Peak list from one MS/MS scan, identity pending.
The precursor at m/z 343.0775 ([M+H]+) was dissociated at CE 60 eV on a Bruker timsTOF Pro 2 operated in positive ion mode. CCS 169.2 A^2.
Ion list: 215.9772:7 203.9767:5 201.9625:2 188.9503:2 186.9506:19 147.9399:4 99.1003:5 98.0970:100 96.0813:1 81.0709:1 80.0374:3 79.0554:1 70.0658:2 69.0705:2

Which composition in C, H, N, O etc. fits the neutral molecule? C13H19BrN4O2. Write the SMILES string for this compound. C1CN(C(C)=O)CCC1CNc1ncc(Br)c(OC)n1.
